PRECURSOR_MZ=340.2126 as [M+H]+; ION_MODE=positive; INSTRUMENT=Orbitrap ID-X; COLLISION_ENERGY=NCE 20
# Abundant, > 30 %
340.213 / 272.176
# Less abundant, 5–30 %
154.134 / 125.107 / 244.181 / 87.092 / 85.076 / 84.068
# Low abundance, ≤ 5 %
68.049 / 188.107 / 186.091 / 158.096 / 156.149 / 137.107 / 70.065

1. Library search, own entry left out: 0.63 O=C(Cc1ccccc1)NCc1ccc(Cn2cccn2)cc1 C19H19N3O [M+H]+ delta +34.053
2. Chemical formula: C19H25N5O
3. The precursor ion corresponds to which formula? C19H26N5O+
4. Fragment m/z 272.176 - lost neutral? C3H4N2
5. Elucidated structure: O=C(C(c1ccccc1)n1cccn1)N1CCC(N2CCNCC2)C1
